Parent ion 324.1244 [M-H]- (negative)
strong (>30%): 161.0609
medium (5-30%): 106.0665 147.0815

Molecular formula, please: C19H19NO4. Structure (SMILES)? Cc1cc2c(cc1C)C(C(=O)Nc1cccc(CC(=O)O)c1)CO2. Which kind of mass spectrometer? Bruker timsTOF Pro 2. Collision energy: 40 eV. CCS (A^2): 184.0.
